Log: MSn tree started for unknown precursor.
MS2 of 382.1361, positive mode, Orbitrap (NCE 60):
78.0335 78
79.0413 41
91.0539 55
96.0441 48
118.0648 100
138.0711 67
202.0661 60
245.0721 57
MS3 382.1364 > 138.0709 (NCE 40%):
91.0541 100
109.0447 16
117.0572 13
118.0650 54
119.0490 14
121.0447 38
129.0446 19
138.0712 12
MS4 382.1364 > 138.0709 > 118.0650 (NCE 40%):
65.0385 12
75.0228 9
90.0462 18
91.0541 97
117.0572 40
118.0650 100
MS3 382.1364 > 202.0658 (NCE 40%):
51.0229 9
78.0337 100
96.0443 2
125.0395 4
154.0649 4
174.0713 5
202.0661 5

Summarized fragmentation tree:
C21H18F2N3O2+ -(C13H9FN2O2)-> C8H9FN+ -(FH)-> C8H8N+
C21H18F2N3O2+ -(C9H9FN2O)-> C12H9FNO+
- Which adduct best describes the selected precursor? [M+H-H2O]+
- Identify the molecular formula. C21H19F2N3O3
- Structure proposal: O=C(NCc1ccc(Oc2cccnc2)c(F)c1)NCC(O)c1ccc(F)cc1
